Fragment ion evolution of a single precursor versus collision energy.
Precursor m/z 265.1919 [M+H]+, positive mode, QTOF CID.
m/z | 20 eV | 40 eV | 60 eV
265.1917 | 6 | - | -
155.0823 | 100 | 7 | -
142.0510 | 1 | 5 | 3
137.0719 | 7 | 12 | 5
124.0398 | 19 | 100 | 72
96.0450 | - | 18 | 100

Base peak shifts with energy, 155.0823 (C7H11N2O2+) first, then 96.0450 (C5H6NO+) at the top of the ramp.
- Assign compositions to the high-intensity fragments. 155.0823 C7H11N2O2+; 137.0719 C7H9N2O+; 124.0398 C6H6NO2+; 96.0450 C5H6NO+
- Determine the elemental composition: C15H24N2O2
- Structural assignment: CCc1nc(C(=O)N(C)C2CCC(CC)CC2)co1
